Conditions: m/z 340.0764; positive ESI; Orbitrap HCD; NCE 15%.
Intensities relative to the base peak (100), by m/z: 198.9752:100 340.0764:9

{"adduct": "[M+H]+", "formula": "C13H18BrN5O", "rdbe": "7", "groups": "methoxy, benzene ring, aryl bromide", "smiles": "CCCCn1nnc(NCc2cc(Br)ccc2OC)n1"}
